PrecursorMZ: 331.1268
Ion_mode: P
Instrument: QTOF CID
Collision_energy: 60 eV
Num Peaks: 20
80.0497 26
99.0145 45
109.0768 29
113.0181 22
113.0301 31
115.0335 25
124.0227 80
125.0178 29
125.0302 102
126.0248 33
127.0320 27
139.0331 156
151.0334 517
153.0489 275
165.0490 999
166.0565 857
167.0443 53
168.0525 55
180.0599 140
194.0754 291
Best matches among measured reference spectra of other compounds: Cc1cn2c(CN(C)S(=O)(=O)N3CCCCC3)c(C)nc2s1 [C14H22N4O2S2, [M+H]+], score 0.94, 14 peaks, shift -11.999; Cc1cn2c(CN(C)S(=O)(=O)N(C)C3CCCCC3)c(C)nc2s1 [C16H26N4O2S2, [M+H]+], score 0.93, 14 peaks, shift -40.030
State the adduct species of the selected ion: [M+H]+
Exact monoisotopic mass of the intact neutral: 330.1184
Give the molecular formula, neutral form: C13H22N4O2S2
Q: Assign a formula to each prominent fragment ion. 194.0754 C9H12N3S+, 166.0565 C8H10N2S+, 165.0490 C8H9N2S+, 153.0489 C7H9N2S+, 151.0334 C7H7N2S+
Assigned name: [({2,6-dimethylimidazo[2,1-b][1,3]thiazol-5-yl}methyl)(methyl)sulfamoyl]diethylamine
SMILES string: CCN(CC)S(=O)(=O)N(C)Cc1c(C)nc2sc(C)cn12
